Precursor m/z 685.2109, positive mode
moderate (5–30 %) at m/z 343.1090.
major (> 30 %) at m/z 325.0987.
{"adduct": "[2M+H]+", "formula": "C18H15FN2O4", "smiles": "O=C1CC(C(=O)NCc2cccc(C(=O)O)c2)c2ccc(F)cc2N1", "instrument": "Bruker timsTOF Pro 2", "collision_energy": "40 eV", "ccs": "235.4"}
